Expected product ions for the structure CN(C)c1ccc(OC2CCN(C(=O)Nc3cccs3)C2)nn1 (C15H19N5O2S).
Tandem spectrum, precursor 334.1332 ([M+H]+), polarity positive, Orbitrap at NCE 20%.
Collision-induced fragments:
70.065 100
96.044 10
100.022 2
126.001 2
140.082 75
192.113 17
195.059 84
209.140 12
235.119 50
334.133 41
